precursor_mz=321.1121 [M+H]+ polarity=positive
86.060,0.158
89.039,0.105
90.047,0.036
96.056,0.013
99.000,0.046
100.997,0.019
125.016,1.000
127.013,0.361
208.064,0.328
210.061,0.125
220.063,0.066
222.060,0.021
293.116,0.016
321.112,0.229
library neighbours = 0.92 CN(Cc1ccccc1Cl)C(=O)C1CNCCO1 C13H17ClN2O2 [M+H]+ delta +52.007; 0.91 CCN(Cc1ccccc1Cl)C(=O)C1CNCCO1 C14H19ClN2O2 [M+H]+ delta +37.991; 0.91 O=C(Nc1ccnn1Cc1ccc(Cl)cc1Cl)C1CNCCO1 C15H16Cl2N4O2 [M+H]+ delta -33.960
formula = C15H17ClN4O2
smiles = O=C(Nc1ccnn1Cc1ccc(Cl)cc1)C1CNCCO1
name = N-{1-[(4-chlorophenyl)methyl]-1H-pyrazol-5-yl}morpholine-2-carboxamide
instrument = Bruker timsTOF Pro 2
collision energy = stepped 20/40/60 eV
ccs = 170.4
